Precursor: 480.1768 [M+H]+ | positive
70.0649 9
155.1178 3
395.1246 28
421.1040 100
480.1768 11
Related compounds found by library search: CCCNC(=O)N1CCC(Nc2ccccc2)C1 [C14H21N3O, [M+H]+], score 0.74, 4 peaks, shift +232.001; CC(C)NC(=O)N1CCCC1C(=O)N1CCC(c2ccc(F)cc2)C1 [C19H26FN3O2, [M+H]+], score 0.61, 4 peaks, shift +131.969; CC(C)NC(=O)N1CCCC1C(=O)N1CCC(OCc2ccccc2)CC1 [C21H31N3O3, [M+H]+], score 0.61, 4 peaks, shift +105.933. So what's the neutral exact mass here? 479.1700. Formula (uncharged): C23H25ClF3N5O. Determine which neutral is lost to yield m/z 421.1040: C3H9N. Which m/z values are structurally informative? 70.0649 = pyrrolinium (proline/pyrrolidine immonium). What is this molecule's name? NVS-PAK1-1. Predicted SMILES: CC(C)NC(=O)N1CCC(N=C2Nc3cc(F)ccc3N(CC(F)F)c3ccc(Cl)cc32)C1. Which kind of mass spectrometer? Orbitrap ID-X. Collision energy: 30% (normalized).
